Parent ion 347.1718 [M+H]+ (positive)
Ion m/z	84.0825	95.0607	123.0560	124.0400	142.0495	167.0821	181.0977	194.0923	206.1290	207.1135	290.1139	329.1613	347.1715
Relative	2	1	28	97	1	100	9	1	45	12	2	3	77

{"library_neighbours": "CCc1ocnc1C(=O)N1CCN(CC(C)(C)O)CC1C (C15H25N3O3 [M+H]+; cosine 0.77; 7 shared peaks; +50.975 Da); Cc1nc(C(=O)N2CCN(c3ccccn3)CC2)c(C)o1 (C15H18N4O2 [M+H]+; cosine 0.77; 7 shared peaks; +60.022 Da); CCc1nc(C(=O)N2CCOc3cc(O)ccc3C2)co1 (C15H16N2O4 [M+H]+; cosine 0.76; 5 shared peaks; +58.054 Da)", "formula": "C17H22N4O4", "fragments": "207.1135 C11H15N2O2+, 206.1290 C11H16N3O+, 167.0821 C8H11N2O2+, 124.0400 C6H6NO2+, 123.0560 C6H7N2O+", "smiles": "CCc1ocnc1C(=O)N1CCN(C(=O)c2ncoc2CC)C(C)C1", "instrument": "Bruker timsTOF Pro 2", "collision_energy": "stepped 20/40/60 eV", "ccs": "175.8"}
